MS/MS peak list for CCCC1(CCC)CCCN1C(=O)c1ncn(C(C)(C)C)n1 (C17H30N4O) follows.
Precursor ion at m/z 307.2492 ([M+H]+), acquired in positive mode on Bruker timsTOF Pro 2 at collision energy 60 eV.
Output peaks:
**major (above 30% of base peak)** 96.0196 [C3H2N3O+]
**moderate (5-30%)** 69.0090 / 70.0406 [C2H4N3+]
**minor (below 5%)** 113.0460
